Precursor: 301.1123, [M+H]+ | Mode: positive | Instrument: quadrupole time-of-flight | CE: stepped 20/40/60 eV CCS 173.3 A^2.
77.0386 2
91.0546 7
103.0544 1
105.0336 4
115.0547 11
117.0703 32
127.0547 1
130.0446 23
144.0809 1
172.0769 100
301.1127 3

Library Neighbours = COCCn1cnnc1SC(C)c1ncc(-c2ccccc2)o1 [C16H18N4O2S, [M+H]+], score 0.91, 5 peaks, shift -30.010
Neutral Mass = 300.1045
Candidate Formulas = C15H16N4OS (+1.8 ppm), C17H17ClN2O (+6.9 ppm), C12H20N4OS2 (-9.4 ppm), C8H21N4O4PS (+9.7 ppm); 42 CHNOPSFCl formulas within 10 ppm
Formula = C15H16N4OS
Rdbe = 10
Smiles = CCc1nnc(SC(C)c2ncc(-c3ccccc3)o2)[nH]1
